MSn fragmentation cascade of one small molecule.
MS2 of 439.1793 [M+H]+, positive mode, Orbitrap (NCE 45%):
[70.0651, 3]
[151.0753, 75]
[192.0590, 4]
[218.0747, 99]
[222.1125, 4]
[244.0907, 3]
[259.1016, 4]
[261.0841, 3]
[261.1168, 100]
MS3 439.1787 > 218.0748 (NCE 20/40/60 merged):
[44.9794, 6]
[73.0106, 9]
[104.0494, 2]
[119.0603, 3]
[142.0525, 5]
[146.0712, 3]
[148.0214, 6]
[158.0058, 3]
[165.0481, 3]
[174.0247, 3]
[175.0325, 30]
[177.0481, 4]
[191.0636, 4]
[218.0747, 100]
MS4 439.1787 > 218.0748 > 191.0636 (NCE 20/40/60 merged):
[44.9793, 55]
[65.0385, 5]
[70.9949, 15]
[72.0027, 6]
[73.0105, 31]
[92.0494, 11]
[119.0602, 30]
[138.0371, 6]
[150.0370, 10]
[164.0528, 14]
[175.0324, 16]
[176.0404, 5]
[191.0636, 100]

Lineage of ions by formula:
C23H27N4O3S+ -(C12H15NO3)-> C11H12N3S+ -(CHN)-> C10H11N2S+
1. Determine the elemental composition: C23H26N4O3S
2. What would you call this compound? 2-(3,4-DIMETHOXYPHENYL)-1-{4-[5-(4-METHYL-1,3-THIAZOL-2-YL)PYRIDIN-2-YL]PIPERAZIN-1-YL}ETHAN-1-ONE
3. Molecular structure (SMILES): COc1ccc(CC(=O)N2CCN(c3ccc(-c4nc(C)cs4)cn3)CC2)cc1OC
